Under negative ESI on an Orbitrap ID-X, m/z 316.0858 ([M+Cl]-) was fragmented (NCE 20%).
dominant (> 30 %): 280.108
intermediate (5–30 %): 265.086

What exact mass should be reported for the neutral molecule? 281.1164
Which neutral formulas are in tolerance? C16H15N3O2 (-0.1 ppm), C8H16F5N3O2 (+0.5 ppm), C9H15N9S (-2.5 ppm), C11H18F3N3S (-3.4 ppm); 12 CHNOPSFCl formulas within 5 ppm
Which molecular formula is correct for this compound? C16H15N3O2
Loss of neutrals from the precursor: ClH (hydrogen chloride) to 280.108
Connectivity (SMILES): COc1cc2ncnc(Nc3ccccc3)c2cc1OC
So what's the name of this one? 6,7-dimethoxy-N-phenylquinazolin-4-amine
